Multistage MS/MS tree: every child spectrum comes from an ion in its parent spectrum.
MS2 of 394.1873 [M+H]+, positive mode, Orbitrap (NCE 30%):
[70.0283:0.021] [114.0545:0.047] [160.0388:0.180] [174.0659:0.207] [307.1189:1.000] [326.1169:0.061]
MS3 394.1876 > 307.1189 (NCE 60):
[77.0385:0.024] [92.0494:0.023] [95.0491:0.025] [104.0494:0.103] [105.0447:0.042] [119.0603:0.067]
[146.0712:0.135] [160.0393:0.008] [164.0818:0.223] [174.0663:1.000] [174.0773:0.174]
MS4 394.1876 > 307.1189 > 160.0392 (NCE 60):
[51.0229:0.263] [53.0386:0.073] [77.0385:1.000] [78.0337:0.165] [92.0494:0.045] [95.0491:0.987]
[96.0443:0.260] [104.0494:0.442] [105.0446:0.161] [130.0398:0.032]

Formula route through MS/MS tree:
C21H24N5O3+ -(C4H9NO)-> C17H15N4O2+ -(C8H9N3)-> C9H6NO2+
Q: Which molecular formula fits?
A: C21H23N5O3
Q: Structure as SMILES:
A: O=C(Nc1cccc(C(=O)N2CCOCC2)c1C)c1cnc2c(c1)c(C)nn2C
